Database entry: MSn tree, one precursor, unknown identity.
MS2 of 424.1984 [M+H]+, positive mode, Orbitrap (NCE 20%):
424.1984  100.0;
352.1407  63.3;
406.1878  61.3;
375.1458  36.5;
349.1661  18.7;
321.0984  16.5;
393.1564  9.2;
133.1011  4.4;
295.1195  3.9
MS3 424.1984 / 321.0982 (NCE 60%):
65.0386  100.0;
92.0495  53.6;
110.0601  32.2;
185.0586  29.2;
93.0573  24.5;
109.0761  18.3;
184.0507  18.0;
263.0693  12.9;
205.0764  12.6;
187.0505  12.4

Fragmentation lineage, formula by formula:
C22H26N5O4+, minus C5H13NO gives C17H13N4O3+
1. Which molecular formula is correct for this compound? C22H25N5O4
2. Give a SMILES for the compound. CNC(=O)Nc1cc(Oc2cncc(C)c2)c(-c2ccc(OCC(C)(C)O)nc2)cn1
